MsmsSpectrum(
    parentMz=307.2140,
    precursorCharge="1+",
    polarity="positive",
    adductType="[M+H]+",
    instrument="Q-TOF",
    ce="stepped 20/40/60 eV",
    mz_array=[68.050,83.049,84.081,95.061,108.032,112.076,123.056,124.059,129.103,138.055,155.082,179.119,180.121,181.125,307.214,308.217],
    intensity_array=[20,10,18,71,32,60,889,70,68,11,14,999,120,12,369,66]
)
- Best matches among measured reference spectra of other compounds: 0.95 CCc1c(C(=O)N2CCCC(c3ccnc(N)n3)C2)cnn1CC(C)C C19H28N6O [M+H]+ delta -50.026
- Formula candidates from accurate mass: C9H26N10S (+1.5 ppm), C16H26N4O2 (+3.7 ppm), C13H30N4O2S (-7.3 ppm), C15H30O6 (+8.1 ppm), C9H23FN10O (+8.8 ppm); 12 CHNOPSFCl formulas within 10 ppm
- Empirical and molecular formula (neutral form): C16H26N4O2
- Parent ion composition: C16H27N4O2+
- Product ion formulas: 179.119 C10H15N2O+; 129.103 C6H13N2O+; 123.056 C6H7N2O+; 112.076 C6H10NO+; 108.032 C5H4N2O+; 95.061 C5H7N2+
- Functional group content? amide, pyrrolidine, pyrazole
- Structure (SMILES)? CCc1c(C(=O)N2CC(C)C(C(N)=O)C2)cnn1CC(C)C
